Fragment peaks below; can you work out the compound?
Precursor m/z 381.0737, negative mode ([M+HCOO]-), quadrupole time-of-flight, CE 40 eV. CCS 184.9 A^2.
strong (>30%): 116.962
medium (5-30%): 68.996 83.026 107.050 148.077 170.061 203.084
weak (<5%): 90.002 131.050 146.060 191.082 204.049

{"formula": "C13H15F3N2O3S", "smiles": "O=C(NCCS(=O)C(F)(F)F)NC1COc2ccccc2C1"}
